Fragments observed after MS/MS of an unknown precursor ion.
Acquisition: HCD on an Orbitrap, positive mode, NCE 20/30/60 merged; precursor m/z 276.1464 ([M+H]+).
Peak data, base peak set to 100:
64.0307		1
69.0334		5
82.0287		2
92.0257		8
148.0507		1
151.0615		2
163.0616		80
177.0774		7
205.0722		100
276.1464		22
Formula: C13H17N5O2
Smiles: COc1ccc2nnc(CCC(=O)N3CCCC3)n2n1
